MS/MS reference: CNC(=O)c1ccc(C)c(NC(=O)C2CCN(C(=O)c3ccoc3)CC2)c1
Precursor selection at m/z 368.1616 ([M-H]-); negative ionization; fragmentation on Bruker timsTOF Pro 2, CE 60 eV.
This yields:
# high (> 30 %)
163.0883
# mid (5–30 %)
67.0193; 106.0665; 132.0454
# low (≤ 5 %)
110.0263; 130.0669; 132.0516; 189.0667
CCS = 198.8
